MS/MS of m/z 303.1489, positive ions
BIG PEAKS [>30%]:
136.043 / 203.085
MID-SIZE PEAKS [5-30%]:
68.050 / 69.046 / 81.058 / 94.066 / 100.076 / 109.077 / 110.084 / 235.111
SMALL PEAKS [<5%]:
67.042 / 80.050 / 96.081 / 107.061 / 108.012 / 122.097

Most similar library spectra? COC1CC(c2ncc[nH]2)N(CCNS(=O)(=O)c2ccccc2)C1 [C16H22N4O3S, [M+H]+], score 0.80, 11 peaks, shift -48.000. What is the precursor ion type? [M+H]+. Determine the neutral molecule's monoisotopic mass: 302.1413. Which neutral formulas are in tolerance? C12H22N4O3S (+1.2 ppm), C11H24ClFN2O4 (+2.5 ppm), C9H23FN4O4S (-2.6 ppm), C12H19FN4O4 (+8.6 ppm); 31 CHNOPSFCl formulas within 10 ppm. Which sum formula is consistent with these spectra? C12H22N4O3S. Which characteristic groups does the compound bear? methoxy; tertiary amine; sulfonamide; pyrrolidine; imidazole. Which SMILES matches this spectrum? CCS(=O)(=O)NCCN1CC(OC)CC1c1ncc[nH]1. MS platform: Bruker timsTOF Pro 2. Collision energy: 40 eV. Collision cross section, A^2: 165.2.
